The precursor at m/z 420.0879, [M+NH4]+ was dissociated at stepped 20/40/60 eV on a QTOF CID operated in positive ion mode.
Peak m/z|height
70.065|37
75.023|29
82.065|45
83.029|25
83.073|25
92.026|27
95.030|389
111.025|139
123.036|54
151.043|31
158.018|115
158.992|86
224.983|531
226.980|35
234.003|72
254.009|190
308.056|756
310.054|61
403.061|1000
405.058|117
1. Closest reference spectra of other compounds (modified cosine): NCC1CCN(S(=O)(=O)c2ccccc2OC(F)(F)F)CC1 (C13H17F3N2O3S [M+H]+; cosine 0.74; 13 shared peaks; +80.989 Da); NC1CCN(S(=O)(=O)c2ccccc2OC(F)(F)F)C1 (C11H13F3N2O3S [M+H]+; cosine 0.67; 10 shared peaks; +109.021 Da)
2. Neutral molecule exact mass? 402.0531
3. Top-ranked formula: C13H17F3N2O5S2
4. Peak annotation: 403.061 C13H18F3N2O5S2+, 308.056 C12H13F3NO3S+, 224.983 C7H4F3O3S+
5. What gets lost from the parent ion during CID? H3N (ammonia from the adduct) to 403.061
6. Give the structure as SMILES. CS(=O)(=O)NC1CCCN(S(=O)(=O)c2ccccc2OC(F)(F)F)C1
